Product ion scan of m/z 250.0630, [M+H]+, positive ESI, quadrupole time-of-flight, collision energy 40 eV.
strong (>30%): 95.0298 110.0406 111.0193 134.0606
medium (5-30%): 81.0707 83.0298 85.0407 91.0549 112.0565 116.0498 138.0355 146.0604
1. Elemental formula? C11H8FN3O3
2. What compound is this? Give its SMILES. c1(F)cccc(NC(=O)C(=O)Nc2ccon2)c1
3. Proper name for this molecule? N'-(3-fluorophenyl)-N-(1,2-oxazol-3-yl)ethanediamide
